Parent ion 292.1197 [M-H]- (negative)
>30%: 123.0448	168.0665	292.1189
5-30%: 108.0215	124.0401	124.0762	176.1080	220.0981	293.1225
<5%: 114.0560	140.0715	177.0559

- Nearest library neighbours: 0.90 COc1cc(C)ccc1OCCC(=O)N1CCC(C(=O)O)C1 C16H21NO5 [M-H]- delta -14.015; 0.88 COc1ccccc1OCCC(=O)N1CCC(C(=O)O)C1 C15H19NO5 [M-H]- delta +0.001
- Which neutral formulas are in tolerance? C16H23NS2 (-0.7 ppm), C15H19NO5 (+2.2 ppm), C10H20ClF4N3 (-4.1 ppm); 22 CHNOPSFCl formulas within 10 ppm
- Composition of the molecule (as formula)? C15H19NO5
- Fragment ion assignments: 220.0981 C12H14NO3-, 176.1080 C11H14NO-, 168.0665 C8H10NO3-, 124.0762 C7H10NO-, 124.0401 C6H6NO2-, 123.0448 C7H7O2-, 114.0560 C5H8NO2-, 108.0215 C6H4O2-
- Double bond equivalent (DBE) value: 7
- SMILES: COc1ccccc1OC(C)C(=O)NC(C(=O)O)C1CC1
- Which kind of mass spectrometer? Bruker timsTOF Pro 2
- Energy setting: 20 eV
- CCS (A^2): 170.0
